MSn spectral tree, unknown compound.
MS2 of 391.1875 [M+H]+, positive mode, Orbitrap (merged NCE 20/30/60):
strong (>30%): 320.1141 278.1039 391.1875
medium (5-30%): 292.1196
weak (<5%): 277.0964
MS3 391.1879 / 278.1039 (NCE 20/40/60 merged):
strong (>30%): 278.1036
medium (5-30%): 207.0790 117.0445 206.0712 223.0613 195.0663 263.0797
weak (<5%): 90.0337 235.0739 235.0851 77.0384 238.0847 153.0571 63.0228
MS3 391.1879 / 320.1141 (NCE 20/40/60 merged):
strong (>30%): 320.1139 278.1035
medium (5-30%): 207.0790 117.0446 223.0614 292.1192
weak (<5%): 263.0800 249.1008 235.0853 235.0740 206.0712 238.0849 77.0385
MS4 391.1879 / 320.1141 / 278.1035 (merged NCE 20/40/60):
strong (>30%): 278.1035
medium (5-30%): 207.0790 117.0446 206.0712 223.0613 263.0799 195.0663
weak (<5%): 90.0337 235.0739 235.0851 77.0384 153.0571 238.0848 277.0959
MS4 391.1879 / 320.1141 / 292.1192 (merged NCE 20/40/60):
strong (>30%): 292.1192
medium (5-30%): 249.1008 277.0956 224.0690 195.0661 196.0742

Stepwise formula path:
C21H23N6O2+, minus C6H11NO gives C15H12N5O+
C21H23N6O2+, minus C4H9N gives C17H14N5O2+, minus C2H2O gives C15H12N5O+
C21H23N6O2+, minus C4H9N gives C17H14N5O2+, minus CO gives C16H14N5O+
Q: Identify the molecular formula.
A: C21H22N6O2
Q: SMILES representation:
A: COc1ccc(-c2cc3c4nnc(CCC(=O)N5CCCC5)n4ccn3n2)cc1
Q: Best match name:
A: 3-[9-(4-METHOXYPHENYL)PYRAZOLO[1,5-A][1,2,4]TRIAZOLO[3,4-C]PYRAZIN-3-YL]-1-(1-PYRROLIDINYL)-1-PROPANONE
